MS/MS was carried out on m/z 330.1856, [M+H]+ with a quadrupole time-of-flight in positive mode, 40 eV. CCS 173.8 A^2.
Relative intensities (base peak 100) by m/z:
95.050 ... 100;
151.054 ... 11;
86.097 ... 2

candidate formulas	C11H26F2N5O2P (-2.7 ppm), C15H27N3O3S (+3.1 ppm), C14H30Cl2FN3 (-5.3 ppm), C12H25F2N3O5 (+6.4 ppm); 31 CHNOPSFCl formulas within 10 ppm
formula	C15H27N3O3S
rdbe	4
groups	tertiary amine, sulfonamide, piperidine, furan
smiles	Cc1ccc(CN(CCN(C)C)S(=O)(=O)N2CCCCC2)o1
